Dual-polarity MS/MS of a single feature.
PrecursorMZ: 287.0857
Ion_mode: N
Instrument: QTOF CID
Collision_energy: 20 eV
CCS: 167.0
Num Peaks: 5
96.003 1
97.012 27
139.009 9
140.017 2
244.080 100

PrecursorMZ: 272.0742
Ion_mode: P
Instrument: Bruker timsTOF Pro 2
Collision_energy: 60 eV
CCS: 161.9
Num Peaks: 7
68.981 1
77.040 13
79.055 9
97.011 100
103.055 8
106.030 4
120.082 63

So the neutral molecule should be 288.0930 from 287.0857 as [M-H]-, 288.0935 from 272.0742 as [M+H-NH3]+.
formula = C15H16N2O2S
fragments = from the [M-H]- precursor, 244.080 C14H14NOS-; 139.009 C6H5NOS-; 97.012 C5H5S-
smiles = CC(NC(=O)Cc1cccs1)(C(N)=O)c1ccccc1
